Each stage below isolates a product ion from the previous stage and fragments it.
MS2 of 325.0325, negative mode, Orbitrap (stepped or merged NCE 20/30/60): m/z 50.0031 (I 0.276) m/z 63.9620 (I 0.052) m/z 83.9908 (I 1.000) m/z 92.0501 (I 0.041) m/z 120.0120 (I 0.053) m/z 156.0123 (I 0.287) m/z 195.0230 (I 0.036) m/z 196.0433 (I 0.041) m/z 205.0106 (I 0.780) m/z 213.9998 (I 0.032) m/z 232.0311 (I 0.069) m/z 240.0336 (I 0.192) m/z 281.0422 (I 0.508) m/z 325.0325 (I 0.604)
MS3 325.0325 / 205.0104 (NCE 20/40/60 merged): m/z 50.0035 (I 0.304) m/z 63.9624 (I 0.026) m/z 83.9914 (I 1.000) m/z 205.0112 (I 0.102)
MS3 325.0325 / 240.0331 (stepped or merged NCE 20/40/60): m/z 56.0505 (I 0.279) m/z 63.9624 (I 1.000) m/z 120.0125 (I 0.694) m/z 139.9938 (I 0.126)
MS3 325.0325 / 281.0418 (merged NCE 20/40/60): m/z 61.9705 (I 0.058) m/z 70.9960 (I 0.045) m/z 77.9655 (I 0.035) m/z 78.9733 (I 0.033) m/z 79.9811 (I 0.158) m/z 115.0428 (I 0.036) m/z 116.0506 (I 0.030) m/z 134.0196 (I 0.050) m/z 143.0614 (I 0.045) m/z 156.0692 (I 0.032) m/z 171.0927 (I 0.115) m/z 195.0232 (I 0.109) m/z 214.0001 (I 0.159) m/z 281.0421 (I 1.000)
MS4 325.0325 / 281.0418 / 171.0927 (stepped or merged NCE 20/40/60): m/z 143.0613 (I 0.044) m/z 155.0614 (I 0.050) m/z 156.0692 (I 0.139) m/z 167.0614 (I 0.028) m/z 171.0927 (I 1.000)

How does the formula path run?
C13H13N2O4S2-, minus C7H4O2 gives C6H9N2O2S2-
C13H13N2O4S2-, minus C3H3NS gives C10H10NO4S-
C13H13N2O4S2-, minus CO2 gives C12H13N2O2S2-
1. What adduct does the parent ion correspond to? [M-H]-
2. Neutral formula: C13H14N2O4S2
3. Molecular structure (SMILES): CC(C)(NS(=O)(=O)c1cccc(C(=O)O)c1)c1nccs1
